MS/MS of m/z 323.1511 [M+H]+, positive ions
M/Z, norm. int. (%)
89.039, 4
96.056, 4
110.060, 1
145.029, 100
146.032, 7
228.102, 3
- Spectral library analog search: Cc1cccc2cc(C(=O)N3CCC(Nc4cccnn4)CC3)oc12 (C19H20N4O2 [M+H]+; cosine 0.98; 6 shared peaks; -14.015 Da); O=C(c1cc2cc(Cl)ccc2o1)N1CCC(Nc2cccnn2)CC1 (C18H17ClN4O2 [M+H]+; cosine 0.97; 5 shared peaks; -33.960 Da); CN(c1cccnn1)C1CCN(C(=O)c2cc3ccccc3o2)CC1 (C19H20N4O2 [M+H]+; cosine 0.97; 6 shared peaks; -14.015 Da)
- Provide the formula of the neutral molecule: C18H18N4O2
- Which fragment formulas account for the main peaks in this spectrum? 228.102 C14H14NO2+, 145.029 C9H5O2+, 96.056 C4H6N3+, 89.039 C7H5+
- What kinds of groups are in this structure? amide, benzene ring, piperidine, furan
- Structural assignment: O=C(c1cc2ccccc2o1)N1CCC(Nc2cccnn2)CC1
- Instrument: Bruker timsTOF Pro 2
- Energy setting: 40 eV
- CCS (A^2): 174.7
